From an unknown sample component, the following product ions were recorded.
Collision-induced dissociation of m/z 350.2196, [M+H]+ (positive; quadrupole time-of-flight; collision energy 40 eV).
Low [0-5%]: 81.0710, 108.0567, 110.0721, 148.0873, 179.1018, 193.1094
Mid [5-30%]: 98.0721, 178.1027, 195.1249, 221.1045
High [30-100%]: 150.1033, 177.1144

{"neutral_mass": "349.2114", "formula": "C17H27N5O3", "smiles": "COCC1(CNC(=O)NC2CCCN(c3ccn(C)n3)C2=O)CCC1"}
